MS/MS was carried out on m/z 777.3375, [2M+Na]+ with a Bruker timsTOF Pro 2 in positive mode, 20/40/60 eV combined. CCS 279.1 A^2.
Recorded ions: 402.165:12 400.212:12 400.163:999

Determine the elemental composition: C22H23N3O3. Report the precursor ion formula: C44H46N6NaO6+. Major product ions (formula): 400.163 C22H23N3NaO3+.
